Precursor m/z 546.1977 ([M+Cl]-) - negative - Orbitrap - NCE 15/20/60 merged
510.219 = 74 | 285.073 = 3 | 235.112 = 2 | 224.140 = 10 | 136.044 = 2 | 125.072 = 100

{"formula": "C23H37N5O4S2", "fragments": "510.219 C23H36N5O4S2-, 224.140 C11H18N3O2-, 125.072 C6H9N2O-", "class": "Benzenoids > Benzene and substituted derivatives", "name": "Litronesib", "smiles": "CCNCCS(=O)(=O)NCC1(c2ccccc2)SC(NC(=O)C(C)(C)C)=NN1C(=O)C(C)(C)C"}
